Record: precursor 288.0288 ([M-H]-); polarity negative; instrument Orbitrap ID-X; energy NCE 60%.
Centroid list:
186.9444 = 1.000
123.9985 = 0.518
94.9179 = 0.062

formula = C11H16NO2PS2
precursor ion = C11H15NO2PS2-
fragments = 186.9444 C6H4OPS2-; 94.9179 PS2-
class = Benzenoids > Phenol ethers > Anisoles
smiles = COc1ccc(P(=S)(S)N2CCOCC2)cc1
